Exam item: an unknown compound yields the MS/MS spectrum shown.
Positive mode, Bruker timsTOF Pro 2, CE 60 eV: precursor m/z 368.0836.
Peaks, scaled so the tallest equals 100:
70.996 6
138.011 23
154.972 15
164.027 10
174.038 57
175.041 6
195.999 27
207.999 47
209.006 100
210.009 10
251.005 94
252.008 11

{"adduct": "[M+H]+", "precursor_ion": "C16H19ClN3O3S+", "fragments": "251.005 C11H8ClN2OS+; 207.999 C10H7ClNS+; 195.999 C9H7ClNS+; 174.038 C10H8NS+; 164.027 C7H6N3S+", "formula": "C16H18ClN3O3S", "smiles": "O=C(NCc1cnc(-c2ccc(Cl)cc2)s1)N1CC(O)CC1CO"}
